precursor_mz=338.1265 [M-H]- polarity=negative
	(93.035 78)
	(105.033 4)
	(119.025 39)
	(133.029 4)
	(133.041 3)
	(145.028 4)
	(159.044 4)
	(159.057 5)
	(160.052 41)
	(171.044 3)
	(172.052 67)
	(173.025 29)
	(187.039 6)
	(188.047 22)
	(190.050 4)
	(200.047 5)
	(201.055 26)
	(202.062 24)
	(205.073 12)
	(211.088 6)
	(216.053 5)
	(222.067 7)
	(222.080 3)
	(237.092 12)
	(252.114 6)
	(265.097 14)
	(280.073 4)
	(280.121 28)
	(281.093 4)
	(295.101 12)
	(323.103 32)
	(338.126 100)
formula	C17H17N5O3
precursor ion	C17H16N5O3-
smiles	COc1ccc(NC(=O)COc2ccccc2)cc1-n1nnnc1C
name	N-[4-methoxy-3-(5-methyl-1H-1,2,3,4-tetrazol-1-yl)phenyl]-2-phenoxyacetamide
instrument	Bruker timsTOF Pro 2
collision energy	20/40/60 eV combined
ccs	184.8
